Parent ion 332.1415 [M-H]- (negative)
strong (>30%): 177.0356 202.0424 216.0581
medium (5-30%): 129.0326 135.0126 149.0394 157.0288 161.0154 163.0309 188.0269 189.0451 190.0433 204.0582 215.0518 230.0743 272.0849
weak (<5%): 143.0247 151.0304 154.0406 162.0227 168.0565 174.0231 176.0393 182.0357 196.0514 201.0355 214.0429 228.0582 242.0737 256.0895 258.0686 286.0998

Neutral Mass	333.1489
Formula	C17H20FN3O3
Fragments	216.0581 C11H7FN3O-, 204.0582 C10H7FN3O-, 202.0424 C10H5FN3O-
Groups	methoxy, benzene ring, pyrimidine, aryl fluoride
Smiles	c1cc(OC)c(F)c2ncnc(NC3CCOC4(CCOC4)C3)c12
Instrument	Bruker timsTOF Pro 2
Collision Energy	60 eV
Ccs	180.7
